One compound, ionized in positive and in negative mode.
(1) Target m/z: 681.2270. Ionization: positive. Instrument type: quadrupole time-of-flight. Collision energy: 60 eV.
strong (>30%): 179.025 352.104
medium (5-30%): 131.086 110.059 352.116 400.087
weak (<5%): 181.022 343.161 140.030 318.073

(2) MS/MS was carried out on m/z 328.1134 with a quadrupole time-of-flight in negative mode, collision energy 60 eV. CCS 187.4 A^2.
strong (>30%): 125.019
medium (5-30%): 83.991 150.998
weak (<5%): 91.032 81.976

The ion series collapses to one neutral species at 329.1189 from 681.2270 as [2M+Na]+; 329.1207 from 328.1134 as [M-H]-.
Formula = C17H19N3O2S
Fragments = from the [2M+Na]+ precursor, 179.025 C6H8N2NaOS+; 131.086 C10H11+
Smiles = O=C(Nc1nc2c(s1)COCC2)NC(c1ccccc1)C1CC1
